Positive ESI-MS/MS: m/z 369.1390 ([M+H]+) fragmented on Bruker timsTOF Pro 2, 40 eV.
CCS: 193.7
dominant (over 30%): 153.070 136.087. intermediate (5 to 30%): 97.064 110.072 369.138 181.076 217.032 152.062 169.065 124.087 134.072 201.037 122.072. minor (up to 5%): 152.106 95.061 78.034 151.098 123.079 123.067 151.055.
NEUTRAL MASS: 368.1307
PRECURSOR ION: C19H21N4O2S+
FORMULA: C19H20N4O2S
RDBE: 12
SMILES: Cc1nc2n(n1)CC(NS(=O)(=O)c1ccc(-c3ccccc3)cc1)CC2
